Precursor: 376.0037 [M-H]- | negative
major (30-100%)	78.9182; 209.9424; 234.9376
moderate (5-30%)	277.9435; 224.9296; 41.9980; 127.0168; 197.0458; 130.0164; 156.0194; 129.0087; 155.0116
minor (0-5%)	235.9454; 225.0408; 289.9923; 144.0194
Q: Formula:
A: C14H12BrN5O3
Q: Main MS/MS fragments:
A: 197.0458 C10H5N4O-, 78.9182 Br-, 41.9980 CNO-
Q: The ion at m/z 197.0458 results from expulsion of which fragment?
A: C4H6BrNO2
Q: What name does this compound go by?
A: 6-bromo-4-[3-(6-oxopiperidin-3-yl)-1,2,4-oxadiazol-5-yl]-2,3-dihydro-1H-1,3-benzodiazol-2-one
Q: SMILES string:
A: c1(-c2cc(Br)cc3[nH]c(=O)[nH]c23)nc(C2CCC(=O)NC2)no1
Q: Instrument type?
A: Orbitrap ID-X
Q: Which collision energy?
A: NCE 60%
